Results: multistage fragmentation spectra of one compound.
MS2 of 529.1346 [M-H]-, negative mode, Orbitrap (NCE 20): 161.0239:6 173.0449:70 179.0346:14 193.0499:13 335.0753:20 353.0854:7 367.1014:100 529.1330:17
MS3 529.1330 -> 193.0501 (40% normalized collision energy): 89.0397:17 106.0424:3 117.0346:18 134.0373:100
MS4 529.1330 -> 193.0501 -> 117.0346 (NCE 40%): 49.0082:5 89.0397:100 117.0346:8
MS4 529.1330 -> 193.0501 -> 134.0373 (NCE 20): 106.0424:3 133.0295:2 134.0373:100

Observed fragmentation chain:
C26H25O12- -(C16H16O8)-> C10H9O4- -(C2H4O3)-> C8H5O-
C26H25O12- -(C16H16O8)-> C10H9O4- -(C2H3O2)-> C8H6O2-
{"formula": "C26H26O12", "smiles": "C1(O)CC(O)(C(=O)O)CC(OC(=O)C=Cc2ccc(O)c(O)c2)C1OC(=O)C=Cc1ccc(OC)c(O)c1"}
